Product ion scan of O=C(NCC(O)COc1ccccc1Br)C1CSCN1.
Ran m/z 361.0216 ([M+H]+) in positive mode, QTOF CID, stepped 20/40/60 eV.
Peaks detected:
strong (>30%): 88.0213 [C3H6NS+] 246.0130 [C9H13BrNO2+]
medium (5-30%): 131.0487 [C9H7O+] 132.0581 [C9H8O+] 189.0706 [C7H13N2O2S+] 361.0221 [C13H18BrN2O3S+]
Ion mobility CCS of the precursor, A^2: 171.5
